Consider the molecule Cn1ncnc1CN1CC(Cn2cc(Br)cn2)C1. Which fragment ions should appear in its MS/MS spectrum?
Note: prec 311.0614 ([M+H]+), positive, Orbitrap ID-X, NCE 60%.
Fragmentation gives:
M/Z = 228.0129,198.9863,158.9549,82.0649,55.0541,96.0553,184.9707,171.9628
norm. int. = 100,61,61,56,41,39,22,20
assignment = C8H11BrN3+,C7H8BrN2+,C4H4BrN2+,C5H8N+,C4H7+,C4H6N3+,C6H6BrN2+,C5H5BrN2+
